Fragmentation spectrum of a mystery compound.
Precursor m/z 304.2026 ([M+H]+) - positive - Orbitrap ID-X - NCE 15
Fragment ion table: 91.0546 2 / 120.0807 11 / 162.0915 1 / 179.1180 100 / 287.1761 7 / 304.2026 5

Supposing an [M+H]+ ion, M works out to 304.2026 - 1.0073 = 303.1953 Da.
6 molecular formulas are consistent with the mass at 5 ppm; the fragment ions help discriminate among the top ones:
C10H25N9S -0.1 ppm, 17%
C17H25N3O2 +2.1 ppm, 100%
C12H26ClN7 +5.0 ppm, 89%
Final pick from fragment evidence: C17H25N3O2, at +2.1 ppm, RDBE 7.
Explaining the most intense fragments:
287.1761 C17H23N2O2+, loss of ammonia (H3N)
179.1180 C10H15N2O+, loss of C7H11NO
120.0807 C8H10N+, loss of C9H16N2O2
Cleavage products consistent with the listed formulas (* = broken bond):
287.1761 *C(=O)CCN(Cc1ccccc1)C(=O)NC1CCCCC1
179.1180 *N(CCC(N)=O)Cc1ccccc1
120.0807 *CN(*)Cc1ccccc1
Identified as NC(=O)CCN(Cc1ccccc1)C(=O)NC1CCCCC1 (molecular formula C17H25N3O2).
